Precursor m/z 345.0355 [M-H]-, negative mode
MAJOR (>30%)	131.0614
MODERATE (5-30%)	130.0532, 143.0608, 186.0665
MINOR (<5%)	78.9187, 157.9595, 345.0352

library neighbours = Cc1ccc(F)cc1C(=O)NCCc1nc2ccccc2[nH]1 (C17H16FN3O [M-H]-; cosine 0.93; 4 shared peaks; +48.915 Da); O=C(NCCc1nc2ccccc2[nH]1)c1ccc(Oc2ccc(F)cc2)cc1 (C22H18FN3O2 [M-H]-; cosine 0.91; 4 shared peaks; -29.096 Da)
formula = C15H15BrN4O
precursor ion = C15H14BrN4O-
diagnostic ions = 78.9187 = bromide
groups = amide, benzene ring, imidazole, aryl bromide
smiles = C(CNC(=O)c1cc(Br)cn1C)c1nc2ccccc2[nH]1
instrument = Bruker timsTOF Pro 2
collision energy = 40 eV
ccs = 174.2
